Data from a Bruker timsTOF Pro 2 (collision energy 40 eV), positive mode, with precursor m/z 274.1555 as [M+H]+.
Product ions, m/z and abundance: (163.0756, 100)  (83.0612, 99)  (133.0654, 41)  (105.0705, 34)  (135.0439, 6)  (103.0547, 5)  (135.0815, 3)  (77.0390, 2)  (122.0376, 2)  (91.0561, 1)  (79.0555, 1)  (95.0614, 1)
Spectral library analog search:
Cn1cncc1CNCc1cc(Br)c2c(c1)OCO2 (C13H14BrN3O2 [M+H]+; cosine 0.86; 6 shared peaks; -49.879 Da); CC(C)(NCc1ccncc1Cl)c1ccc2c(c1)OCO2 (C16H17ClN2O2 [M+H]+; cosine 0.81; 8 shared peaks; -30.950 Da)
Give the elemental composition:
C15H19N3O2
Q: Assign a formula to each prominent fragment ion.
163.0756 C10H11O2+, 133.0654 C9H9O+, 105.0705 C8H9+, 103.0547 C8H7+, 83.0612 C4H7N2+
List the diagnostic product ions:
77.0390 = phenyl
Output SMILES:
Cn1nccc1CNC(C)(C)c1ccc2c(c1)OCO2
